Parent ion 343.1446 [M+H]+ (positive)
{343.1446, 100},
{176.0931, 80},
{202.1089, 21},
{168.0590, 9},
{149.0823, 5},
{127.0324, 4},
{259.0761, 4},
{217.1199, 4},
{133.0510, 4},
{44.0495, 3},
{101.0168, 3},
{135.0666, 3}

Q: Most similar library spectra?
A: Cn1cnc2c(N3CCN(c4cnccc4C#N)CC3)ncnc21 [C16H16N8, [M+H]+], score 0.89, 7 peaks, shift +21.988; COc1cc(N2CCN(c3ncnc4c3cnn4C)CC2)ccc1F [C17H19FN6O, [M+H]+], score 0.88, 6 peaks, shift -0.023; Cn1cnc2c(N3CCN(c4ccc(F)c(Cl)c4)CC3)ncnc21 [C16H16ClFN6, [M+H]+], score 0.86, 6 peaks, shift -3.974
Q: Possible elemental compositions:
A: C16H23ClF4O (-0.1 ppm), C15H18N8S (-0.6 ppm), C12H27N2O5PS (-1.5 ppm), C12H19FN8OS (-3.9 ppm); 35 CHNOPSFCl formulas within 5 ppm
Q: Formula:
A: C15H18N8S
Q: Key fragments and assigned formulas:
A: 202.1089 C10H12N5+; 176.0931 C8H10N5+; 168.0590 C7H10N3S+
Q: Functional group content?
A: piperazine; imidazole; pyrimidine
Q: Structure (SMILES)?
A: Cn1cnc2c(N3CCN(c4nc(C5CC5)ns4)CC3)ncnc21
Q: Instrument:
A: Orbitrap ID-X
Q: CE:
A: NCE 20/45/60 merged
